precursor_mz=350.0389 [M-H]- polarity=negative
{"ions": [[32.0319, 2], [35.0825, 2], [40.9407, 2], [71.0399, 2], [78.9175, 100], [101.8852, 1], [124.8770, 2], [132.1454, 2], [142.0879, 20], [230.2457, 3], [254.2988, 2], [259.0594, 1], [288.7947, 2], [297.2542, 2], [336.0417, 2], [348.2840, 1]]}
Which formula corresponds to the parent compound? C16H18BrNO3
Diagnostic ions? 78.9175 = bromide
Putative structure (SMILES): C(=O)(O)CCN(Cc1cccc(Br)c1)C(=O)C1CC12CC2
MS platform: Bruker timsTOF Pro 2
Which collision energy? 60 eV
Collision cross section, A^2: 187.5
